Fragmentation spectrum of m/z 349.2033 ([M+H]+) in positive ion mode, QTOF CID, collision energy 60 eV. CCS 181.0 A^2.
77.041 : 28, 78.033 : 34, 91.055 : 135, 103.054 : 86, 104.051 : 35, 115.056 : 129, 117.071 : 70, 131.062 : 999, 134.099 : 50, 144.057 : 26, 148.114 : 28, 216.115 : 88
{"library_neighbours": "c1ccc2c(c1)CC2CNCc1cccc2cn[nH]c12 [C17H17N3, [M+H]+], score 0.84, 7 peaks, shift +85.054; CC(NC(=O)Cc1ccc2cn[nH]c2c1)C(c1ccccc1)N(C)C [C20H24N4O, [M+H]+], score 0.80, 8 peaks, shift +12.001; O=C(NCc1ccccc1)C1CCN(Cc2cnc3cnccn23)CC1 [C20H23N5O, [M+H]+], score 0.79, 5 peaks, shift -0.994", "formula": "C21H24N4O", "rdbe": "12", "groups": "amide; tertiary amine; benzene ring; piperazine; pyrazole", "smiles": "CN1CCN(C(=O)Cc2ccc3cn[nH]c3c2)CC1Cc1ccccc1"}
